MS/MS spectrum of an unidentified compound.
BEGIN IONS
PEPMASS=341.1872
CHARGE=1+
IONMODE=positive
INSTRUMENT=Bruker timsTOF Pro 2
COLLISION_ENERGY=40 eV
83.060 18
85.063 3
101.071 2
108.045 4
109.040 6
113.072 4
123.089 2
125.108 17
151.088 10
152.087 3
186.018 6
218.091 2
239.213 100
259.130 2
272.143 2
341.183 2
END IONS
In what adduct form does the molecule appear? [M+Na]+. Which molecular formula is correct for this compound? C15H30N2O3S. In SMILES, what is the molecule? CC(C)CCC1CCCCN1C(=O)NC(C)CS(C)(=O)=O.
